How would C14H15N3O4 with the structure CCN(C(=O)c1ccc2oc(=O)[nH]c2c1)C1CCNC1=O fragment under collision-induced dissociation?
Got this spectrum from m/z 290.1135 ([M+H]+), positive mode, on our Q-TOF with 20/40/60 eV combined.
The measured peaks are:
(162.0198, 999) (129.1029, 718) (106.0298, 242) (134.0244, 189) (101.1083, 151) (78.0352, 115) (72.0821, 92) (84.0819, 51)
